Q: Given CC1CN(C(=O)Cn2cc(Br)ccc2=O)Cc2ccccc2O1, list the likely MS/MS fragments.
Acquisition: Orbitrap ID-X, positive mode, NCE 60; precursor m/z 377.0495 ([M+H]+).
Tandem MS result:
Large, 30-100%	157.960, 185.955
Medium, 5-30%	58.065, 79.042, 96.044, 173.955, 203.965, 213.950
